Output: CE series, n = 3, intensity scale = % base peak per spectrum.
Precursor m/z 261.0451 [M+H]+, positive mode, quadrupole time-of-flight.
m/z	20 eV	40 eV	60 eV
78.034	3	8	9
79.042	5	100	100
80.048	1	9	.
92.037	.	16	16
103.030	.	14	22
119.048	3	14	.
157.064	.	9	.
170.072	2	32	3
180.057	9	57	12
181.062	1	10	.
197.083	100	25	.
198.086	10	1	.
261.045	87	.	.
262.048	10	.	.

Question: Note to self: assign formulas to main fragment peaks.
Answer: 103.030 C6H3N2+, 92.037 C5H4N2+, 79.042 C5H5N+
Question: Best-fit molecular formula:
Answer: C11H8N4O2S
Question: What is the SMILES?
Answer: N#Cc1ccnc(NS(=O)(=O)c2cccnc2)c1
